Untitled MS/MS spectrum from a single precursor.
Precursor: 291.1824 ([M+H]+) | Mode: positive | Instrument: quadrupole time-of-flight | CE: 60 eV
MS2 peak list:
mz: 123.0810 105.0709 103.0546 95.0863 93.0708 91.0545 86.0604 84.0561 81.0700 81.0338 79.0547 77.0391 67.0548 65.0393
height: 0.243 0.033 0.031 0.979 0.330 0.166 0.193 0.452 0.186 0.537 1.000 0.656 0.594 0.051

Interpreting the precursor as [M+H]+ gives M = 291.1824 - 1.0073, i.e. 290.1751 Da.
12 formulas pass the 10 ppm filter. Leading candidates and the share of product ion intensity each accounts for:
C8H22N10S +0.6 ppm, 99%
C15H22N4O2 +2.9 ppm, 100%
C10H23ClN8 +5.9 ppm, 84%
C8H19FN10O +8.2 ppm, 99%
C10H20F2N8 -9.6 ppm, 99%
Since C15H22N4O2 explains more fragment intensity than any rival, it was chosen (+2.9 ppm, RDBE 7).
Breaking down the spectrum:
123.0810 C8H11O+, loss of C7H12N4O
95.0863 C7H11+, loss of C8H12N4O2
93.0708 C7H9+, loss of C8H14N4O2
86.0604 C4H8NO+, loss of C11H15N3O
84.0561 C3H6N3+, loss of C12H17NO2
81.0338 C5H5O+, loss of C10H18N4O
79.0547 C6H7+, loss of C9H16N4O2
77.0391 C6H5+, loss of C9H18N4O2
67.0548 C5H7+, loss of C10H16N4O2
The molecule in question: 4-{bicyclo[4.1.0]heptane-7-carbonyl}-3-(1-methyl-1H-1,2,4-triazol-5-yl)morpholine (C15H22N4O2), SMILES Cn1ncnc1C1COCCN1C(=O)C1C2CCCCC21.
